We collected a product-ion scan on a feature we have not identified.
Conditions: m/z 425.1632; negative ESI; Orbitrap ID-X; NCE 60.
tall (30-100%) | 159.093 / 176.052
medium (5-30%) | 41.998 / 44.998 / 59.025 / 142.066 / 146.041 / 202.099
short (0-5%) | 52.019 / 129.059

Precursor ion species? [M+HCOO]-
Monoisotopic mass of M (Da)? 380.1649
What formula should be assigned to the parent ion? C22H22FN4O4-
Give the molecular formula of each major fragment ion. 202.099 C11H12N3O-; 176.052 C10H7FNO-; 159.093 C10H11N2-; 59.025 CH3N2O-; 41.998 CNO-
Annotation, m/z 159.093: C10H11N2-
Which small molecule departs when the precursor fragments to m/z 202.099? C11H10FNO3
Any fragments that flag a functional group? 41.998 = cyanate
Formula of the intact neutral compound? C21H21FN4O2
Equivalents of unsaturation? 13
What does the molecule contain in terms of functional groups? lactam; urea; benzene ring; indole; aryl fluoride
What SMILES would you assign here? O=C(NCCc1c[nH]c2ccccc12)NC1CC(=O)N(c2ccc(F)cc2)C1
